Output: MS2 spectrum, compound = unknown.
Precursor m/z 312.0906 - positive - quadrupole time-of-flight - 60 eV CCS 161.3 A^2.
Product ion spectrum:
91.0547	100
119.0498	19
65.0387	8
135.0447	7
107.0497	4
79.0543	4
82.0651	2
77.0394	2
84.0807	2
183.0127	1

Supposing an [M+H]+ ion, M works out to 312.0906 - 1.0073 = 311.0833 Da.
Accurate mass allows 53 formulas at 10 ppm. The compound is C14H17NO5S (+1.9 ppm, 7 rings plus double bonds).
Interpretation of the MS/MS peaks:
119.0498 C8H7O+, loss of C6H11NO4S
107.0497 C7H7O+, loss of C7H11NO4S
91.0547 C7H7+, loss of C7H11NO5S; benzyl/tropylium
79.0543 C6H7+, loss of C8H11NO5S
65.0387 C5H5+, loss of C9H13NO5S
Which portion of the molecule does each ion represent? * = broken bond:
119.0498 *c1cccc2c1OCC2
Verdict: 1-(2,3-dihydro-1-benzofuran-7-sulfonyl)piperidine-3-carboxylic acid, formula C14H17NO5S, SMILES O=C(O)C1CCCN(S(=O)(=O)c2cccc3c2OCC3)C1.
